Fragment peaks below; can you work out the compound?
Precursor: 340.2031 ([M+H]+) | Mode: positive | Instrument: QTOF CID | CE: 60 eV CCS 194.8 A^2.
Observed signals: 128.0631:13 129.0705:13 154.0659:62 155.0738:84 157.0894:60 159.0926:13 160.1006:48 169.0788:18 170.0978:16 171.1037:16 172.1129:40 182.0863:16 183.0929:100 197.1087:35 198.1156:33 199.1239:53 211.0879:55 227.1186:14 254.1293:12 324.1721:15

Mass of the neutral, [M+H]+ basis: 340.2031 - 1.0073 = 339.1958 Da
Note: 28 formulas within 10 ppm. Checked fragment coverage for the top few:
C11H27FN7O2P +3.1 ppm, 81%
C20H25N3O2 +3.4 ppm, 98%
C10H23F2N9O2 +4.6 ppm, 80%
Fragment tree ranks C20H25N3O2 first (+3.4 ppm, RDBE 10).
Annotated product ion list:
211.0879 C13H11N2O+, loss of C7H15NO
199.1239 C13H15N2+, loss of C7H11NO2
183.0929 C12H11N2+, loss of C8H15NO2
155.0738 C11H9N+, loss of C9H17N2O2
154.0659 C11H8N+, loss of C9H18N2O2
Here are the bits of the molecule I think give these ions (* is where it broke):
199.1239 *c1cncc(-c2ccc(N(C)C)cc2)c1
155.0738 *c1ccc(-c2cncc(*)c2)cc1
154.0659 *c1ccc(-c2cncc(*)c2)cc1
ID: CN(C)c1ccc(-c2cncc(C(=O)N3CCC(C)(O)CC3)c2)cc1  FORMULA: C20H25N3O2
